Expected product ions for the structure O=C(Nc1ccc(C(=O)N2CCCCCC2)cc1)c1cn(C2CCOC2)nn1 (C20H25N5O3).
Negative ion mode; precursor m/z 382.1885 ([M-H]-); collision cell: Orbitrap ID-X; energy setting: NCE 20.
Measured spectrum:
  217.1338 <100> [C13H17N2O-]
  241.1339 <12>
  354.1816 <8>
